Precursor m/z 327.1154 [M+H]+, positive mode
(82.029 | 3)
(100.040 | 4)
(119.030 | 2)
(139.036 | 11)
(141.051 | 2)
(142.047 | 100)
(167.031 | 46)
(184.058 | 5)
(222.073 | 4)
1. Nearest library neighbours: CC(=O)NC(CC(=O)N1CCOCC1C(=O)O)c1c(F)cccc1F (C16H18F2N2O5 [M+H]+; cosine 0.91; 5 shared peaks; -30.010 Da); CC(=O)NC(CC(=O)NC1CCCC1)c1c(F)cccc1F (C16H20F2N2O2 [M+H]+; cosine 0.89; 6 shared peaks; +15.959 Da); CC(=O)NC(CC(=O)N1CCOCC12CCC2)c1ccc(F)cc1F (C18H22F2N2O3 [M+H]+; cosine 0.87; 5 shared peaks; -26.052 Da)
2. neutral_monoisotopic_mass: 326.1078
3. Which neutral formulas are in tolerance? C15H16F2N2O4 (+1.0 ppm), C10H16F6N2O3 (+4.9 ppm), C12H24Cl2N4S (-5.4 ppm), C13H13F3N6O (-6.7 ppm), C8H19FN8OS2 (-8.0 ppm); 64 CHNOPSFCl formulas within 10 ppm
4. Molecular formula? C15H16F2N2O4
5. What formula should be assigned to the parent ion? C15H17F2N2O4+
6. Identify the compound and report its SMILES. CC(=O)NC(CC(=O)NC1(C(=O)O)CC1)c1c(F)cccc1F
7. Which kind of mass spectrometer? Bruker timsTOF Pro 2
8. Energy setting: 40 eV
9. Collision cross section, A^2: 172.6
